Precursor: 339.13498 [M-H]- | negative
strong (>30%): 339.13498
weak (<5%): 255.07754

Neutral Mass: 340.1423
Formula: C19H20N2O4
Smiles: CC(=O)c1cccc(NC(=O)c2ccc(OC3CCOCC3)nc2)c1
Instrument: Orbitrap ID-X
Collision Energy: NCE 20%
